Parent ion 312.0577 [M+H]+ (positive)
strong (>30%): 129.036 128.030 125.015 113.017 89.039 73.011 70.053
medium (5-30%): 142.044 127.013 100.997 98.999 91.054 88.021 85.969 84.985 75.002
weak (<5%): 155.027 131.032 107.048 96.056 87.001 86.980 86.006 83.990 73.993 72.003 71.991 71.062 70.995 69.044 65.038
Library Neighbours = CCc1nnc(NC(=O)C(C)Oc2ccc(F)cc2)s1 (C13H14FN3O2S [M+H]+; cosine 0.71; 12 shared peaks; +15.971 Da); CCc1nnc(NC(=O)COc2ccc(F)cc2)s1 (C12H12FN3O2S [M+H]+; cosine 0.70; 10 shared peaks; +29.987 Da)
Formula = C13H14ClN3O2S
Diagnostic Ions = 125.015 = chlorobenzyl
Groups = amide, benzene ring, aryl chloride
Smiles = CCc1nnc(NC(=O)COc2ccc(Cl)c(C)c2)s1
Instrument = Bruker timsTOF Pro 2
Collision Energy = 60 eV
Ccs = 176.8
